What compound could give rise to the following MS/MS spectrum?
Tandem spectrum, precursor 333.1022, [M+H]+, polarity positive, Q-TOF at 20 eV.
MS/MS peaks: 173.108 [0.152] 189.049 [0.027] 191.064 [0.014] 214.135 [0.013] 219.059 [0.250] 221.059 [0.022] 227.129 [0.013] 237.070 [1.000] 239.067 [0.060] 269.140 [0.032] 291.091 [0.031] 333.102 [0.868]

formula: C15H16N4O3S
smiles: Cc1nc(CS(=O)(=O)c2nccn2-c2cccc(C)c2C)no1
